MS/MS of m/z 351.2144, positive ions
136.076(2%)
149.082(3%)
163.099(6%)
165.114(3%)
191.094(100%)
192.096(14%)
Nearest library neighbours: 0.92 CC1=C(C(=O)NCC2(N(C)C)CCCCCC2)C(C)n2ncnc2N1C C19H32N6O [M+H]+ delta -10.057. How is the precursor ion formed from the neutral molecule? [M+H]+. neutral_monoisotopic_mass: 350.2066. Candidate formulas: C16H26N6O3 (+1.4 ppm), C13H27FN6O4 (-1.9 ppm), C14H31N4O4P (-3.3 ppm), C17H35O3PS (+7.6 ppm), C14H25F3N6O (+8.4 ppm); 30 CHNOPSFCl formulas within 10 ppm. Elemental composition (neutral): C16H26N6O3. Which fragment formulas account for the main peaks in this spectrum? 191.094 C9H11N4O+; 163.099 C8H11N4+; 149.082 C7H9N4+. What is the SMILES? C(CNC(=O)OC(C)(C)C)NC(=O)C1=C(C)N(C)c2ncnn2C1C. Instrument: Bruker timsTOF Pro 2. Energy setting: 40 eV. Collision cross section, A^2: 189.5.
